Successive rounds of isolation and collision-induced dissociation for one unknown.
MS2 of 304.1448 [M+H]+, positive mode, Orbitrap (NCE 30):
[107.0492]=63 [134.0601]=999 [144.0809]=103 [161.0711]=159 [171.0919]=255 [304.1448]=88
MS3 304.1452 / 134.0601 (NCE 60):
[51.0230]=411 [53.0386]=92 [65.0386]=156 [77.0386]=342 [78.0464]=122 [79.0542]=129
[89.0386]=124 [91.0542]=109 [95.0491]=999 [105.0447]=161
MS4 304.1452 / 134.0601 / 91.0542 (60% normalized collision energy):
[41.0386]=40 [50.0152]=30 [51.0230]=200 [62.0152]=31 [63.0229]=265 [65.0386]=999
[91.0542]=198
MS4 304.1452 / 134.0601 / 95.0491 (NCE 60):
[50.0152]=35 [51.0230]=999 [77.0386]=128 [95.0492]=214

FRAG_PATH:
C19H18N3O+, minus C11H10N2 gives C8H8NO+, minus CHNO gives C7H7+
C19H18N3O+, minus C11H10N2 gives C8H8NO+, minus C2HN gives C6H7O+
1. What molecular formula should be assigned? C19H17N3O
2. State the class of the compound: Organoheterocyclic compounds > Indoles and derivatives > Pyridoindoles
3. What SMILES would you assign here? CN1c2ccccc2C(=O)N2CCc3c([nH]c4ccccc34)C21
4. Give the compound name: Evodiamine
5. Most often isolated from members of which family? Rutaceae
